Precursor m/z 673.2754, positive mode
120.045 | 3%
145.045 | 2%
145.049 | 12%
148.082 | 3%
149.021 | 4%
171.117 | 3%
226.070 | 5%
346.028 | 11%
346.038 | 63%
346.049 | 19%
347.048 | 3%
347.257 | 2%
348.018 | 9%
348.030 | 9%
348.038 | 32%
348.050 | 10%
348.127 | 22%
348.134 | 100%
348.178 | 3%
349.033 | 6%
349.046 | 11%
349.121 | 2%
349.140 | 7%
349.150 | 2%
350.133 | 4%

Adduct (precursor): [2M+Na]+. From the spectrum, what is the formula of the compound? C18H19N3O3. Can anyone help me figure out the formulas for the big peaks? 120.045 C7H6NO+. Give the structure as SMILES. CCOc1ccc(-c2nnc(CNc3ccccc3OC)o2)cc1. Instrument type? Bruker timsTOF Pro 2. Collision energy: 60 eV. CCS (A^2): 265.0.
